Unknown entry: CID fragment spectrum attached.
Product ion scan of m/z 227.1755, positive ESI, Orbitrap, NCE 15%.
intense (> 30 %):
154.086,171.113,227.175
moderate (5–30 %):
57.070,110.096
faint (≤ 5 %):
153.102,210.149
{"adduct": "[M+H]+", "formula": "C12H22N2O2", "groups": "primary amine; carbamate; pyrrolidine", "smiles": "CC(C)(C)OC(=O)N1CC2CC(N)CC2C1"}
